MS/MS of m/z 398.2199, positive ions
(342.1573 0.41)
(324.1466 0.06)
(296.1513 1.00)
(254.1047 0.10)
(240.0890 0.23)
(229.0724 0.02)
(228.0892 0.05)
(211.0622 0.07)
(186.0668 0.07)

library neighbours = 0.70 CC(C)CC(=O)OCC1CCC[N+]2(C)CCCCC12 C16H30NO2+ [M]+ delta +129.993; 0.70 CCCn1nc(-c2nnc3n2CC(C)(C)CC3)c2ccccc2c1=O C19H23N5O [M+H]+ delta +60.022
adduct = [M+H]+
neutral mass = 397.2114
candidate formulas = C21H27N5O3 (+3.1 ppm), C14H32FN7OS2 (+8.2 ppm), C23H28FN3O2 (-9.9 ppm); 56 CHNOPSFCl formulas within 10 ppm
formula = C21H27N5O3
fragments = 342.1573 C17H20N5O3+, 324.1466 C17H18N5O2+, 296.1513 C16H18N5O+, 254.1047 C13H12N5O+, 240.0890 C12H10N5O+, 228.0892 C11H10N5O+, 211.0622 C11H7N4O+
smiles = CC(C)CC(Nc1nc2c(cnn2-c2ccccc2)c(=O)[nH]1)C(=O)OC(C)(C)C
instrument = Bruker timsTOF Pro 2
collision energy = 40 eV
ccs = 204.4
